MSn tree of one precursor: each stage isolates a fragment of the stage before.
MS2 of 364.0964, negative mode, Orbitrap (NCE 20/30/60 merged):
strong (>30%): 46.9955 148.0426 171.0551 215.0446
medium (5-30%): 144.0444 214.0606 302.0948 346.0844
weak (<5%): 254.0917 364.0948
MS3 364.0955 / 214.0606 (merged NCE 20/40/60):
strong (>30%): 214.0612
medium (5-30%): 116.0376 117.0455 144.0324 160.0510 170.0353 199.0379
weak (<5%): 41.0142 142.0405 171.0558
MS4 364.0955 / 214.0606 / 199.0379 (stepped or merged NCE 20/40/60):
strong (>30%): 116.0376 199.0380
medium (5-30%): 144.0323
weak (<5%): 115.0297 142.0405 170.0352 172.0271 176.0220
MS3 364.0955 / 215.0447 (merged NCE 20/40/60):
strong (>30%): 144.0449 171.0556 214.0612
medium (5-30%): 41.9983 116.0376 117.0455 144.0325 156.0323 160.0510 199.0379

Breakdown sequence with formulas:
C16H18N3O5S-, minus C5H10O3S gives C11H8N3O2-, minus CH3 gives C10H5N3O2-
C16H18N3O5S-, minus C5H11NO2S gives C11H7N2O3-
PRECURSOR_TYPE: [M-H]-
Empirical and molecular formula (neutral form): C16H19N3O5S
Q: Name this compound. EiM07-17664
Tentative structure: CSCCC(NC(=O)C(C)n1c(=O)[nH]c2ccccc2c1=O)C(=O)O
